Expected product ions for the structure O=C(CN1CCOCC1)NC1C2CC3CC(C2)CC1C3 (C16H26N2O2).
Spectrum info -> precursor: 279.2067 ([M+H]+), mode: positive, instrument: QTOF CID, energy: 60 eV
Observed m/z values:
moz = np.array([67.0545,70.0654,72.0810,77.0388,79.0546,81.0699,91.0546,93.0700,100.0758,107.0858,135.1171])
intensity = np.array([5.6,11.1,4.8,9.7,10.3,4.8,7.4,13.1,100.0,6.6,6.8])
label = ["C5H7+","C4H8N+","C4H10N+","","C6H7+","C6H9+","","C7H9+","C5H10NO+","C8H11+","C10H15+"]
CCS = 175.3
